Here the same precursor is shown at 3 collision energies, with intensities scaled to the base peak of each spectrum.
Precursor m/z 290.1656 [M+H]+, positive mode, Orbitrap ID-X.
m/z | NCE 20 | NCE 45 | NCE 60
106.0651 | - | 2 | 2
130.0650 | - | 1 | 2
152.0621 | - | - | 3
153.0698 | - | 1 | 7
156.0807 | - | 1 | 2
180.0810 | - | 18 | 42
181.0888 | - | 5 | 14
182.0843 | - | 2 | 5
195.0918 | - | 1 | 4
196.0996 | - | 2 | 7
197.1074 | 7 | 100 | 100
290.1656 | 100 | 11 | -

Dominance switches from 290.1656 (C19H20N3+) to 197.1074 (C13H13N2+) across the collision energy range.
fragments: 197.1074 C13H13N2+, 181.0888 C13H11N+, 180.0810 C13H10N+
formula: C19H19N3
class: Triphenyl compounds
smiles: Nc1ccc(C(c2ccc(N)cc2)c2ccc(N)cc2)cc1
